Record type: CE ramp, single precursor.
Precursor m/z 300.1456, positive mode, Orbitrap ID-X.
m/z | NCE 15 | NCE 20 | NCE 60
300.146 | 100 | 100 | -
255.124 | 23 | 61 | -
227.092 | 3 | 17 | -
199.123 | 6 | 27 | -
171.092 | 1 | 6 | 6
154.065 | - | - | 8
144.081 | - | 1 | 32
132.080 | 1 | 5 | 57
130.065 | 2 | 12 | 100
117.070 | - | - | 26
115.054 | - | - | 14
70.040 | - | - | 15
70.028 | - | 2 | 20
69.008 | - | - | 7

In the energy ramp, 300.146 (C15H18N5O2+) starts as the base peak and 130.065 (C9H8N+) ends as it.
1. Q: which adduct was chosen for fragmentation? [M+H]+
2. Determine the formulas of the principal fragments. 255.124 C14H15N4O+; 227.092 C12H11N4O+; 144.081 C10H10N+; 132.080 C9H10N+; 130.065 C9H8N+; 117.070 C9H9+; 115.054 C9H7+; 70.040 C2H4N3+
3. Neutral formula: C15H17N5O2
4. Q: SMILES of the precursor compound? C1c2ccccc2CC(C(N)=O)N1C(=O)c1cnnn1CC
